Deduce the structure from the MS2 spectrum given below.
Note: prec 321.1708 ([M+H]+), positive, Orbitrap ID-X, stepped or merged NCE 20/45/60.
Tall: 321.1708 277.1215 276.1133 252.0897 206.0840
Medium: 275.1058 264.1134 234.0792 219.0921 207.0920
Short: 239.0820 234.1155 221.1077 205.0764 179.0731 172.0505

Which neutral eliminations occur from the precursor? C2H7N (dimethylamine or ethylamine) to 276.1133. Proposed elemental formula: C19H20N4O. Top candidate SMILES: CN(C)Cc1ccc(-c2nc3cccc4c3n2CCNC4=O)cc1.
